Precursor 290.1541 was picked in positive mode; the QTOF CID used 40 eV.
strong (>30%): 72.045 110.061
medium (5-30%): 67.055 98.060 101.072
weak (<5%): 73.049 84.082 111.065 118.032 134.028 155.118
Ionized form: [M+H]+. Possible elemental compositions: C12H23N3O3S (+2.8 ppm), C17H20FNO2 (-3.4 ppm), C8H22F2N5O2P (-3.8 ppm), C9H22ClF2N5O (-4.4 ppm); 18 CHNOPSFCl formulas within 10 ppm. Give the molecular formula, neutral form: C12H23N3O3S. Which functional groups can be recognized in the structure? sulfonamide, urea, piperidine, pyrrolidine. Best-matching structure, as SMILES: CN(C)C(=O)N1CCC(S(=O)(=O)N2CCCC2)CC1.
